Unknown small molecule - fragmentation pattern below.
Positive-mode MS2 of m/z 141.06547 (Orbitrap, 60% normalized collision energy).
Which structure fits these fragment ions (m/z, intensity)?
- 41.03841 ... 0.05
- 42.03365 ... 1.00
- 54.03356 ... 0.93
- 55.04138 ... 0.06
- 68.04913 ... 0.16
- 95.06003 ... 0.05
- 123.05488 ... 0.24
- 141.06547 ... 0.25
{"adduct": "[M+H]+", "neutral_losses": "H2O (water) to 123.05488, CH2O2 (formic acid (or H2O + CO)) to 95.06003", "formula": "C6H8N2O2", "smiles": "Cc1cn(C)nc1C(=O)O"}
